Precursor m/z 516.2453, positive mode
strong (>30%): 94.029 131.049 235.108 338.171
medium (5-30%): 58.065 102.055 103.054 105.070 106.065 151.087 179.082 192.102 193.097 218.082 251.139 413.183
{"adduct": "[M+H]+", "neutral_mass": "515.2380", "formula": "C25H33N5O7", "fragments": "338.171 C16H24N3O5+; 235.108 C12H15N2O3+; 94.029 C5H4NO+", "class": "Organic acids and derivatives > Peptidomimetics > Hybrid peptides", "smiles": "CCC(NC(=O)CC(NC(=O)C(CO)NC(=O)C(CC)NC(=O)c1ccc[nH]1)c1ccccc1)C(=O)O", "name": "Asterinin D", "main_family": "Asteraceae", "instrument": "Orbitrap ID-X, MSn scans merged into one pseudo-MS2", "collision_energy": "NCE 15/20/40/60 merged"}
